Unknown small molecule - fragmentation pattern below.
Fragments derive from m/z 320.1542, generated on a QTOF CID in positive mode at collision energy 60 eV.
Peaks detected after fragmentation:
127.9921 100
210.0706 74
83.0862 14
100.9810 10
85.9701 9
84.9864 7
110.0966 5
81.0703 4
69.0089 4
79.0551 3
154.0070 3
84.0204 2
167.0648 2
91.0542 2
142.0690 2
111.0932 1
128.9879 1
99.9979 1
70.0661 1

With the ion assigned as [M+H]+, the free molecule has mass 320.1542 - 1.0073 = 319.1469.
Of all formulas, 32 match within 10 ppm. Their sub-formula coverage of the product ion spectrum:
C15H21N5OS +0.8 ppm, 99%
C14H23ClFN3O2 +2.0 ppm, 94%
C13H23FN3O3P +2.6 ppm, 91%
C12H22FN5O2S -2.8 ppm, 99%
C13H26N3O2PS -4.4 ppm, 99%
Result: C15H21N5OS (+0.8 ppm, RDBE 8). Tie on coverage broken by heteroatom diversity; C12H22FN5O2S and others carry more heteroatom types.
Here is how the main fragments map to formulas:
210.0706 C9H12N3OS+, loss of C6H10N2
127.9921 C3H2N3OS+, loss of C12H20N2
84.9864 C2HN2S+, loss of C13H21N3O
83.0862 C6H11+, loss of C9H11N5OS
81.0703 C6H9+, loss of C9H13N5OS
Fragment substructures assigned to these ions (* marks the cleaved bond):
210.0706 *C(=O)Nc1nnc(C2CCCCC2)s1
127.9921 *C(=O)Nc1nnc(*)s1
84.9864 *c1nnc(*)s1
83.0862 *C1CCCCC1
Verdict: 3-(2-cyanoethyl)-1-(5-cyclohexyl-1,3,4-thiadiazol-2-yl)-3-cyclopropylurea, formula C15H21N5OS, SMILES N#CCCN(C(=O)Nc1nnc(C2CCCCC2)s1)C1CC1.
